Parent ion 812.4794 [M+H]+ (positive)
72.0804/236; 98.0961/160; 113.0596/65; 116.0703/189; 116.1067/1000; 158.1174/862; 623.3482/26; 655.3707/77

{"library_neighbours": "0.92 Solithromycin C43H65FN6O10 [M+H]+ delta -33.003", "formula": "C43H65N5O10", "groups": "lactone, ketone, alcohol, methoxy, tertiary amine, carbamate, pyridine", "smiles": "CCC1OC(=O)C(C)C(=O)C(C)C(OC2OC(C)CC(N(C)C)C2O)C(C)(OC)CC(C)C(=O)C(C)C2N(CCCCn3cnc(-c4cccnc4)c3)C(=O)OC12C", "name": "Telithromycin", "instrument": "Orbitrap ID-X", "collision_energy": "NCE 30%"}
